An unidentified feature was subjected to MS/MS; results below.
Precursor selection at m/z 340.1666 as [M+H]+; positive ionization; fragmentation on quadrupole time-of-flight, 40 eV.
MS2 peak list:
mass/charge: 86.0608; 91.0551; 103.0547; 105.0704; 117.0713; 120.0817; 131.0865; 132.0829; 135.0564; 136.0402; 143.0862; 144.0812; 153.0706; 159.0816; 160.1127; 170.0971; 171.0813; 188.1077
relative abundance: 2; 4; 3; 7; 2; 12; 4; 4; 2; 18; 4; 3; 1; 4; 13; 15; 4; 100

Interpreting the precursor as [M+H]+ gives M = 340.1666 - 1.0073, i.e. 339.1593 Da.
Note: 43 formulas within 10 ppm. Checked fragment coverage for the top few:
C16H22FN3O4 -0.3 ppm, 99%
C19H21N3O3 +3.0 ppm, 98%
C12H18FN9O2 +7.6 ppm, 100%
Equal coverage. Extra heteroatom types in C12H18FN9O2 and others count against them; C19H21N3O3 stands (+3.0 ppm, RDBE 11).
Peak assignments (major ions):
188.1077 C12H14NO+, loss of C7H8N2O2
170.0971 C12H12N+, loss of C7H10N2O3
160.1127 C11H14N+, loss of C8H8N2O3
136.0402 C7H6NO2+, loss of C12H16N2O
120.0817 C8H10N+, loss of C11H12N2O3
Cleaved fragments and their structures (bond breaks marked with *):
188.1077 *C(CN1CCCC1=O)c1ccccc1
136.0402 *C(=O)c1ccc(C)[nH]c1=O
120.0817 *CC(N*)c1ccccc1
Final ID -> Cc1ccc(C(=O)NC(CN2CCCC2=O)c2ccccc2)c(=O)[nH]1 | C19H21N3O3
